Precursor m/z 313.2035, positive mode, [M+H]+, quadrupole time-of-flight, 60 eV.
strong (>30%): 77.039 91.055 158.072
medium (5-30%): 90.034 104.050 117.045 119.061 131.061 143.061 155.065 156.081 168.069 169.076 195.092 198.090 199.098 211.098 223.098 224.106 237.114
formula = C18H24N4O
smiles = CCOC1CC(Nc2cccc(-c3ncn(C)n3)c2)C12CCC2
